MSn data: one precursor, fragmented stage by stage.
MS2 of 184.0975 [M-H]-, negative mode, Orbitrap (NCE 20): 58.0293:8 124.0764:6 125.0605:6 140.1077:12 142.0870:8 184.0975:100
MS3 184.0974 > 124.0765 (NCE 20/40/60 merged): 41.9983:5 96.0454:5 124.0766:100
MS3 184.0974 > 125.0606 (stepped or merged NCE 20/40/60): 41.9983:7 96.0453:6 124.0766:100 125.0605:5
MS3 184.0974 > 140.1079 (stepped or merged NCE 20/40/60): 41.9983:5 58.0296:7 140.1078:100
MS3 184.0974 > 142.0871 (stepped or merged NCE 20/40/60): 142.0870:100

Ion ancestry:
C9H14NO3- -(C2H4O2)-> C7H10NO-
C9H14NO3- -(C2H5NO)-> C7H9O2-
C9H14NO3- -(CO2)-> C8H14NO-
C9H14NO3- -(C2H2O)-> C7H12NO2-
Q: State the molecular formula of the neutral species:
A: C9H15NO3
Q: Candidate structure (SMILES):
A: CC(=O)NC1CCC(C(=O)O)CC1
Q: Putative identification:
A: 4-acetamidocyclohexane-1-carboxylic acid
